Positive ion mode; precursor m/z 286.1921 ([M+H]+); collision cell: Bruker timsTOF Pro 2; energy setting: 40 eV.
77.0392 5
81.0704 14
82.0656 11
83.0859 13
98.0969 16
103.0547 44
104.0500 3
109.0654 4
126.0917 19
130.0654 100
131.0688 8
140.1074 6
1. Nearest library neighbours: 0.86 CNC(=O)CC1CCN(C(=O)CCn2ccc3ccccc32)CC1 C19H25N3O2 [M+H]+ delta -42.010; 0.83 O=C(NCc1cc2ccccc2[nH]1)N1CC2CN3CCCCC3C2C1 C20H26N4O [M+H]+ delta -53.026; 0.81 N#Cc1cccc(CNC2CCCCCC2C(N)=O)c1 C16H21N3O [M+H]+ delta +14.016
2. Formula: C17H23N3O
3. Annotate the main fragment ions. 130.0654 C9H8N+, 126.0917 C7H12NO+, 103.0547 C8H7+, 98.0969 C6H12N+, 81.0704 C6H9+
4. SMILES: CNC(=O)C1CCCCC1NC(C)c1cccc(C#N)c1
